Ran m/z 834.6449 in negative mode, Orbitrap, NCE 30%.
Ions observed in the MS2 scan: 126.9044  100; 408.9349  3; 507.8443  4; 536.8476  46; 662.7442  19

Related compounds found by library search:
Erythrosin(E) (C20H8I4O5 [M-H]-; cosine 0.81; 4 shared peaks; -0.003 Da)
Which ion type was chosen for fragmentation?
[M-H]-
Assigned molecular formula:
C20H8I4O5
What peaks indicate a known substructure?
126.9044 = iodide
Best-matching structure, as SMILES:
O=C1OC2(c3ccccc31)c1cc(I)c(O)c(I)c1Oc1c2cc(I)c(O)c1I
Compound:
Erythrosin B
